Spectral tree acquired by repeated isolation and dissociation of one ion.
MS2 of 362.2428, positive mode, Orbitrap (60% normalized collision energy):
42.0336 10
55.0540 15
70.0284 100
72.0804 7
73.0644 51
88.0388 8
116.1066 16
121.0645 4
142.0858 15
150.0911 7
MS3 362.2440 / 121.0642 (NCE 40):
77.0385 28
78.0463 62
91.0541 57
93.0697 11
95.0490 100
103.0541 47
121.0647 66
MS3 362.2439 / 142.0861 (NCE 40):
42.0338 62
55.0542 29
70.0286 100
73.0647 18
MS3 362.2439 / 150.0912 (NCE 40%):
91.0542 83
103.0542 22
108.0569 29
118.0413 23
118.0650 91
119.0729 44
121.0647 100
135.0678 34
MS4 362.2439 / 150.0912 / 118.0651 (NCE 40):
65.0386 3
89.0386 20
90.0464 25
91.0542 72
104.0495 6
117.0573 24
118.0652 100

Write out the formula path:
C20H32N3O3+, minus C12H23N3O2 gives C8H9O+
C20H32N3O3+, minus C13H20N2O gives C7H12NO2+
C20H32N3O3+, minus C11H20N2O2 gives C9H12NO+, minus CH4O gives C8H8N+
- State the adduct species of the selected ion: [M+H]+
- MolecularFormula: C20H31N3O3
- Assigned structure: COc1ccc(C(CNC(=O)N2CCOC(C)(C)C2)N2CCCC2)cc1
